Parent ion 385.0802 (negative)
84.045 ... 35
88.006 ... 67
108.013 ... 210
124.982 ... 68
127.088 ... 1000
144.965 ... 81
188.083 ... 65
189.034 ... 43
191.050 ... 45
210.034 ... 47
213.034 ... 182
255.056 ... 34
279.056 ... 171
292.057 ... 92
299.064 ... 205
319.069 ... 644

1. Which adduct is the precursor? [M+HCOO]-
2. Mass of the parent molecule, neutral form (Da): 340.0817
3. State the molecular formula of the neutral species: C11H15F3N4O3S
4. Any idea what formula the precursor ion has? C12H16F3N4O5S-
5. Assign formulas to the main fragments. 319.069 C11H13F2N4O3S-; 292.057 C10H12F2N3O3S-; 279.056 C11H11N4O3S-; 127.088 C6H11N2O-; 108.013 C2H6NO2S-
6. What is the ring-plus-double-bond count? 5
7. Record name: (3S,4S)-4-methyl-1-{[1-(2,2,2-trifluoroethyl)-1H-pyrazol-4-yl]sulfonyl}pyrrolidine-3-carboxamide
8. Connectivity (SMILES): CC1CN(S(=O)(=O)c2cnn(CC(F)(F)F)c2)CC1C(N)=O
9. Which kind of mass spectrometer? Bruker timsTOF Pro 2
10. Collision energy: 40 eV
11. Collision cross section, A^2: 172.5
